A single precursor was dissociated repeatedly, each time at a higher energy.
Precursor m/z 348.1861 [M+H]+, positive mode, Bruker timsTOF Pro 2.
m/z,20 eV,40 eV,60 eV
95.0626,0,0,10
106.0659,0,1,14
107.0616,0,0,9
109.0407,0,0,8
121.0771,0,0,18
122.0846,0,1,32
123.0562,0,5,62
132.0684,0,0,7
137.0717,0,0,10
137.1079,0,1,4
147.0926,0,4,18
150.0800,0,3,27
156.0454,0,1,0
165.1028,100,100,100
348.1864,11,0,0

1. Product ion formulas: 165.1028 C9H13N2O+, 147.0926 C9H11N2+, 122.0846 C7H10N2+, 121.0771 C7H9N2+, 106.0659 C7H8N+
2. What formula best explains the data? C17H25N5OS
3. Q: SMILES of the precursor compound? CC(C)(C)c1nn(C)cc1C(=O)N1CCN(c2nc(C)cs2)CC1
4. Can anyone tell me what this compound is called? 1-(3-tert-butyl-1-methyl-1H-pyrazole-4-carbonyl)-4-(4-methyl-1,3-thiazol-2-yl)piperazine
